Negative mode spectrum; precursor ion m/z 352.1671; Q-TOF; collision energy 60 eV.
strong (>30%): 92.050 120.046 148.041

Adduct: [M-H]-
Formula: C20H23N3O3
Fragments: 148.041 C8H6NO2-; 120.046 C7H6NO-; 92.050 C6H6N-
Rdbe: 11
Smiles: Cc1cc(OCc2cccnc2)ccc1NC(=O)C1CCCC(=O)N1C
